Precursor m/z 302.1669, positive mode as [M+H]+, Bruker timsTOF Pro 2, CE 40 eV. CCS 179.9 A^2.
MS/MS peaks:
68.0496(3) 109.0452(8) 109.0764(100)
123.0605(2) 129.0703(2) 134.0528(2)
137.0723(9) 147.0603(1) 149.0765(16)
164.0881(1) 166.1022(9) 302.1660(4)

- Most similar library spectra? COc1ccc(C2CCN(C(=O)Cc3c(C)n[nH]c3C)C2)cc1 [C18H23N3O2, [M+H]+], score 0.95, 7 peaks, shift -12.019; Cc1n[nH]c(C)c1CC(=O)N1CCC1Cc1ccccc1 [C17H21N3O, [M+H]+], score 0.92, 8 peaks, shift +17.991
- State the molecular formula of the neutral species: C17H20FN3O
- Diagnostic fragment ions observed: 109.0452 = fluorobenzyl
- Top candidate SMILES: Cc1n[nH]c(C)c1CC(=O)N1CCc2cc(F)ccc2C1C
